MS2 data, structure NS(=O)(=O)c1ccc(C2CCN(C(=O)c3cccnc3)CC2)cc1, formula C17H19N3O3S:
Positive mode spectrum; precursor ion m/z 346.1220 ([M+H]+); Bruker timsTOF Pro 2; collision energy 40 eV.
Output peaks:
tall, over 30% at m/z 265.1343 [C17H17N2O+], 264.1266 [C17H16N2O+], 106.0297 [C6H4NO+], 128.0629 [C10H8+], 108.0454 [C6H6NO+], 143.0864 [C11H11+].
medium, 5 to 30% at m/z 329.0959 [C17H17N2O3S+], 115.0548 [C9H7+], 346.1224 [C17H20N3O3S+], 182.0608, 117.0708 [C9H9+], 78.0350 [C5H4N+].
